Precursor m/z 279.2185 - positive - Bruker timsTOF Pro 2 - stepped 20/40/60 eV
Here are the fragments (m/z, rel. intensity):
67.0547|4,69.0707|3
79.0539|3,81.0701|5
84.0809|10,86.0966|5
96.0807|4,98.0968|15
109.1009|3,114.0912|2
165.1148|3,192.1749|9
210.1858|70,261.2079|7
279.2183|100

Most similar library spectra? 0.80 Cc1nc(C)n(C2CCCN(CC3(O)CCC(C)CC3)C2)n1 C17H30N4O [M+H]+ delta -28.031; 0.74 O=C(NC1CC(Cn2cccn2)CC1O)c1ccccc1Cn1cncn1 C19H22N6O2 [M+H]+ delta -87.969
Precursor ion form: [M+H]+
Anyone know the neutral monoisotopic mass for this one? 278.2107
Formula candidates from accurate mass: C15H26N4O (+2.0 ppm), C12H27FN4O2 (-2.1 ppm), C8H23FN10 (+7.6 ppm); 6 CHNOPSFCl formulas within 10 ppm
Give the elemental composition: C15H26N4O
Report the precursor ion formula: C15H27N4O+
Fragment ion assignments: 210.1858 C13H24NO+; 98.0968 C6H12N+; 84.0809 C5H10N+
Signature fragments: 84.0809 = tetrahydropyridinium (piperidine type)
Tentative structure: OC(CC1CCCC1)CN1CCC(n2cncn2)CC1
